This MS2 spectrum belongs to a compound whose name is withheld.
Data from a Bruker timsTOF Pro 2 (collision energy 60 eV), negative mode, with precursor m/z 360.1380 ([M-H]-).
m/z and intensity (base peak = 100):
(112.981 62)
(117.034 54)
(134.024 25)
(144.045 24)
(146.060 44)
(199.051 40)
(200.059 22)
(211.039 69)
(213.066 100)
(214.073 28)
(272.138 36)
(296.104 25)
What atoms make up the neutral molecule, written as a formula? C18H23N3O3S. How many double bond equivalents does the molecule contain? 9. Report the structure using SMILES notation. n1cc(OC)sc1NC(=O)N1CCCCCC1c1ccc(OC)cc1. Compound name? N-(5-methoxy-1,3-thiazol-2-yl)-2-(4-methoxyphenyl)azepane-1-carboxamide.
